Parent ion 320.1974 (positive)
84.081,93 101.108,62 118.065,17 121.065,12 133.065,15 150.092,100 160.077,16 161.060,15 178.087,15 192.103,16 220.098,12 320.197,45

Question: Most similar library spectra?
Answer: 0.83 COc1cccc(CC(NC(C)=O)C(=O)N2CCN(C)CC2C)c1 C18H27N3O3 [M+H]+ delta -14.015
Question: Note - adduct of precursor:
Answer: [M+H]+
Question: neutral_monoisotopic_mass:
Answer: 319.1896
Question: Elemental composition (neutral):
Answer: C17H25N3O3
Question: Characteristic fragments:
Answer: 84.081 = tetrahydropyridinium (piperidine type)
Question: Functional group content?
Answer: amide; methoxy; primary amine; benzene ring; piperidine
Question: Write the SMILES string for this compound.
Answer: COc1cccc(CC(NC(C)=O)C(=O)N2CCCC(N)C2)c1
Question: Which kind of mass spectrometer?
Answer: Bruker timsTOF Pro 2
Question: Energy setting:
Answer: 20/40/60 eV combined
Question: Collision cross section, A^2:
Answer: 178.1
